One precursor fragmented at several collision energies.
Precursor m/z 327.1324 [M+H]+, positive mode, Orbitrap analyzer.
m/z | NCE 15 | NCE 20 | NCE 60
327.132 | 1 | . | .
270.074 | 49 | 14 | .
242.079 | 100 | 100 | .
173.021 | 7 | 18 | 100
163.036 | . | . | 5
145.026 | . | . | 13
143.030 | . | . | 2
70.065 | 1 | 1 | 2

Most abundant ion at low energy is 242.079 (C12H11F3NO+); at high energy it is 173.021 (C8H4F3O+).
{"fragments": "270.074 C13H11F3NO2+; 242.079 C12H11F3NO+; 173.021 C8H4F3O+; 145.026 C7H4F3+", "formula": "C16H17F3N2O2", "smiles": "C1CCN(C(=O)c2cccc(C(F)(F)F)c2)C1C(=O)NC1CC1"}
